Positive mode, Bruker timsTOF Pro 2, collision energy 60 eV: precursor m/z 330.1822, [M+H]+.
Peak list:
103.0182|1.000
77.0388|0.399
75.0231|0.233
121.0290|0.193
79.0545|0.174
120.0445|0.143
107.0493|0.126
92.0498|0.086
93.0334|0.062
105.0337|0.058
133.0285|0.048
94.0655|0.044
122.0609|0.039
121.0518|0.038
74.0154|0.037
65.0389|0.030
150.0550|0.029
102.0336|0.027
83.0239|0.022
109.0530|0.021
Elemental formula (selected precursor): C18H24N3O3+. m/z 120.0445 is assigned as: C7H6NO+. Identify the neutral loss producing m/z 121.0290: C11H19N3O. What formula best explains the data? C18H23N3O3. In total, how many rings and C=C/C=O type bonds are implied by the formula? 9. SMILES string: CC(C)c1noc(COc2ccc(C(=O)NC3CCCC3)cc2)n1.
